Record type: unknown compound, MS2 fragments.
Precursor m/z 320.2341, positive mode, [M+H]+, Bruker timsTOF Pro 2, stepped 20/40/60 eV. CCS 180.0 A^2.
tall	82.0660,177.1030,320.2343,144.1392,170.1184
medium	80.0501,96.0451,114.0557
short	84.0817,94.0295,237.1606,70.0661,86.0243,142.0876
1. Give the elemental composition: C18H29N3O2
2. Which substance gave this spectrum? 4-{2-[3-(2-methylpropoxy)pyrrolidine-1-carbonyl]-1H-pyrrol-1-yl}piperidine
3. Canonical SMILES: CC(C)COC1CCN(C(=O)c2cccn2C2CCNCC2)C1
